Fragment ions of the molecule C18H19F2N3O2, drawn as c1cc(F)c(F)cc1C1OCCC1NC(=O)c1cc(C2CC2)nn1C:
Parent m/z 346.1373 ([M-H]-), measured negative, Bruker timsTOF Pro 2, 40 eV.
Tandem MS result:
s [30-100%]: 113.0202, 280.1308
